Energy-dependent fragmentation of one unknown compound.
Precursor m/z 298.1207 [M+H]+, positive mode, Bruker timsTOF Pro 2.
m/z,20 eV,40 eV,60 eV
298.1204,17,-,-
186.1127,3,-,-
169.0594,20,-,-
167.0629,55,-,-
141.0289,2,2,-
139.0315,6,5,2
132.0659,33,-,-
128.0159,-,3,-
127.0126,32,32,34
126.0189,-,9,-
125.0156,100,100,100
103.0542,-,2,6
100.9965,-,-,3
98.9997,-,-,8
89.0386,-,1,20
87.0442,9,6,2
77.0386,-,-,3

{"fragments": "167.0629 C10H12Cl+; 132.0659 C5H10NO3+; 125.0156 C7H6Cl+; 89.0386 C7H5+", "formula": "C15H20ClNO3", "name": "N-[1-(2-chlorophenyl)-2-methylpropyl]-1,4-dioxane-2-carboxamide", "smiles": "CC(C)C(NC(=O)C1COCCO1)c1ccccc1Cl"}
